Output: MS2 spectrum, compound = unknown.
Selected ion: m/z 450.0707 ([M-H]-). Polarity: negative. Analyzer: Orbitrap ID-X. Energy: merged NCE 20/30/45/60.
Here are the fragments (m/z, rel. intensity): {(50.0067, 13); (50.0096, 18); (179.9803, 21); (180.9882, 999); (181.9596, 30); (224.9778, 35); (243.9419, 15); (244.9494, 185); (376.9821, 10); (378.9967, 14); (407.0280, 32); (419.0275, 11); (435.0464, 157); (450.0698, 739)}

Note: [M-H]- assumed; M = 450.0707 + 1.0073 = 451.0780 Da.
Formula: C20H22ClN3O3S2, -2.5 ppm, RDBE 11 (one of 174 candidates at 5 ppm).
Major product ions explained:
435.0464 C19H18ClN3O3S2-, loss of a methyl radical (CH3)
407.0280 C18H16ClN2O3S2-, loss of C2H5N
180.9882 C9H6ClS-, loss of C11H15N3O3S
These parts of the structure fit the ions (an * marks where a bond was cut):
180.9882 *c1sc2ccc(Cl)cc2c1C
Correct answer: COc1ccc(NS(=O)(=O)c2sc3ccc(Cl)cc3c2C)cc1N1CCNCC1 with formula C20H22ClN3O3S2
What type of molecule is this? Diazinanes / Piperazines
